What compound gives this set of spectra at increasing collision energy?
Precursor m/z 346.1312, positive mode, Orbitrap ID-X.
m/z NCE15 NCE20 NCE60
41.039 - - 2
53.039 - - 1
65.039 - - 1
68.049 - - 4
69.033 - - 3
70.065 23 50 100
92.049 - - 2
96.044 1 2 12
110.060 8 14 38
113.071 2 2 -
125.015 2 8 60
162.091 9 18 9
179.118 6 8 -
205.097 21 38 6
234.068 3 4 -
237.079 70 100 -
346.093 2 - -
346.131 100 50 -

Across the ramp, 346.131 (C18H21ClN3O2+) is the base peak at the low end and 70.065 (C4H8N+) at the high end.
Ion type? [M+H]+
Neutral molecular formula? C18H20ClN3O2
Give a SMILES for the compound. c1cc(Cl)ccc1CNC(=O)N1CCC(Oc2ccc(C)cn2)C1
